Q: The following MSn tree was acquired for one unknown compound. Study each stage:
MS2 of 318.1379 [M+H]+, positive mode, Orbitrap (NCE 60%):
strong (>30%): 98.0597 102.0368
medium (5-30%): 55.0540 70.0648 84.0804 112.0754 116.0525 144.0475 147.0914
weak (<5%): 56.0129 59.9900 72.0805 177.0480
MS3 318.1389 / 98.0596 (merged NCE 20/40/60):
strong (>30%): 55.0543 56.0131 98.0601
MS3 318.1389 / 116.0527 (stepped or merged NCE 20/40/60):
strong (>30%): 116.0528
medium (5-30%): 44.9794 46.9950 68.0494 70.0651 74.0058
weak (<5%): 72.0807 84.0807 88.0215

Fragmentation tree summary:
C15H20N5OS+, minus C10H12N4S gives C5H8NO+
C15H20N5OS+, minus C10H10N4O gives C5H10NS+
Question: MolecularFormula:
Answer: C15H19N5OS
Question: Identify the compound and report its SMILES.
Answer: Cc1ccc(-n2nnnc2SCC(=O)N2CCCC2)cc1C
Question: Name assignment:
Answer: 2-[1-(3,4-dimethylphenyl)tetrazol-5-yl]sulfanyl-1-pyrrolidin-1-ylethanone
